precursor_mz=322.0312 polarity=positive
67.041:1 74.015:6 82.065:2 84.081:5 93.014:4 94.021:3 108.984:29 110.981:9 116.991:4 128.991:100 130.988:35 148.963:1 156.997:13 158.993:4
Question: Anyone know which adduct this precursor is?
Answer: [M+H]+
Question: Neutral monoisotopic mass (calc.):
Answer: 321.0238
Question: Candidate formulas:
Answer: C9H7F3N5O3P (+0.2 ppm), C12H13ClFNO4S (+0.4 ppm), C18H5F2NO3 (+0.5 ppm), C8H3F4N7O3 (+1.8 ppm), C7H16ClN3O5S2 (+6.0 ppm); 83 CHNOPSFCl formulas within 10 ppm
Question: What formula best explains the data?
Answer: C12H13ClFNO4S
Question: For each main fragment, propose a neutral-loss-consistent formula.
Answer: 128.991 C6H3ClF+; 108.984 C6H2Cl+; 74.015 C6H2+
Question: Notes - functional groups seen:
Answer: carboxylic acid; sulfonamide; benzene ring; pyrrolidine; aryl fluoride; aryl chloride
Question: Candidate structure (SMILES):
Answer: CC1CCC(C(=O)O)N1S(=O)(=O)c1cc(F)ccc1Cl
Question: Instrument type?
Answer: Bruker timsTOF Pro 2
Question: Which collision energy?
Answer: 60 eV
Question: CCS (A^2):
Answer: 157.4
